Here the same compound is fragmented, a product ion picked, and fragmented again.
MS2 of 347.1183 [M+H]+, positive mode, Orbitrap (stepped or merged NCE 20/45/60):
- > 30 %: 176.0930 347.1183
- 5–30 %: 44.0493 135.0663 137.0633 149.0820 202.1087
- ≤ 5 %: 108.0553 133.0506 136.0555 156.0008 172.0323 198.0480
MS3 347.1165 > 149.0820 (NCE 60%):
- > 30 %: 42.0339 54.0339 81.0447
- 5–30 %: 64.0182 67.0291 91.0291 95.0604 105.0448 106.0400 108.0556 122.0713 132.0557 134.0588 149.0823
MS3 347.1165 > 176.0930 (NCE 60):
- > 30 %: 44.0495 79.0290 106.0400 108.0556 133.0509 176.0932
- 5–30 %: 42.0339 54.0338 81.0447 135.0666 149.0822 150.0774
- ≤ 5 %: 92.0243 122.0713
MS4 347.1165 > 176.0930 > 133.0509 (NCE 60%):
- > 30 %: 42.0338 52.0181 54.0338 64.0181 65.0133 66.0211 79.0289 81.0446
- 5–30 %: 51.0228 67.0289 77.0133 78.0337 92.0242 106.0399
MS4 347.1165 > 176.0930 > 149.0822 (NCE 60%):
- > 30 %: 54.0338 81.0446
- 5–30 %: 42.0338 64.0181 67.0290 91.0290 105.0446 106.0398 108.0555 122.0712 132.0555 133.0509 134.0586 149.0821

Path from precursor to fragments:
C16H17ClFN6+ -(C8H7ClFN)-> C8H10N5+ -(C2H5N)-> C6H5N4+
C16H17ClFN6+ -(C8H7ClFN)-> C8H10N5+ -(CHN)-> C7H9N4+
{"formula": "C16H16ClFN6", "smiles": "n1cnc2c(ncn2C)c1N1CCN(c2ccc(F)c(Cl)c2)CC1", "name": "6-[4-(3-chloro-4-fluorophenyl)piperazin-1-yl]-9-methyl-9H-purine"}
